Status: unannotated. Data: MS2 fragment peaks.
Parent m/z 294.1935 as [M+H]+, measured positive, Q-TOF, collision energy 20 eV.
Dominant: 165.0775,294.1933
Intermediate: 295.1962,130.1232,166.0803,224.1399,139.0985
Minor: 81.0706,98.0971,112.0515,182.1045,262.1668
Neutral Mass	293.1852
Precursor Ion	C14H24N5O2+
Fragments	165.0775 C7H9N4O+, 139.0985 C6H11N4+, 130.1232 C7H16NO+, 98.0971 C6H12N+, 81.0706 C6H9+
Formula	C14H23N5O2
Rdbe	6
Groups	methoxy; aniline nitrogen; urea; pyrimidine
Smiles	COCC1(CNC(=O)Nc2cnc(N(C)C)nc2)CCC1
